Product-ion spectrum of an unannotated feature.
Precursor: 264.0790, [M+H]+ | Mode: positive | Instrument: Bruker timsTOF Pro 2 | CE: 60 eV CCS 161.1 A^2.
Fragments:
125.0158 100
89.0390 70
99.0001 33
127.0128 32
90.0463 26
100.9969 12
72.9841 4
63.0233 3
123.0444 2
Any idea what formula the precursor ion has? C14H15ClNO2+. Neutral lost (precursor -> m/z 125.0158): C7H9NO2. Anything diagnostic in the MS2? 125.0158 = chlorobenzyl. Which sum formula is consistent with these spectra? C14H14ClNO2. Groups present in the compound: amide; benzene ring; furan; aryl chloride. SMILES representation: CCc1occc1C(=O)NCc1ccc(Cl)cc1.
